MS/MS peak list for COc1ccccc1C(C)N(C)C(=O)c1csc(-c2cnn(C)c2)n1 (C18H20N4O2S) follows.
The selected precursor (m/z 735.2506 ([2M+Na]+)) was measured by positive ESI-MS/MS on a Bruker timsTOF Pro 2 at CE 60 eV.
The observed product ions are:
30-100% | 379.120 [C18H20N4NaO2S+]
5-30% | 245.047 [C9H10N4NaOS+]
